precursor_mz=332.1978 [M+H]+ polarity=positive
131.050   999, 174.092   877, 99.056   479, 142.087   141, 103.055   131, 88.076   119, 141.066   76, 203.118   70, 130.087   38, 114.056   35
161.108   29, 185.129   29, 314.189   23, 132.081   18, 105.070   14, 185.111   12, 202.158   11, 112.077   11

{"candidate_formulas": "C9H27FN7O3P (+2.5 ppm), C17H30ClNO3 (-2.7 ppm), C18H25N3O3 (+2.8 ppm); 23 CHNOPSFCl formulas within 10 ppm", "formula": "C18H25N3O3", "fragments": "203.118 C12H15N2O+; 174.092 C11H12NO+; 142.087 C7H12NO2+; 141.066 C6H9N2O2+; 131.050 C9H7O+; 103.055 C8H7+; 99.056 C4H7N2O+; 88.076 C4H10NO+", "groups": "amide, lactam, tertiary amine, benzene ring, morpholine", "name": "1-[3-(morpholin-4-yl)-3-oxopropyl]-7-phenyl-1,4-diazepan-5-one", "smiles": "C1CN(C(=O)CCN2CCNC(=O)CC2c2ccccc2)CCO1", "instrument": "Bruker timsTOF Pro 2", "collision_energy": "40 eV", "ccs": "180.9"}
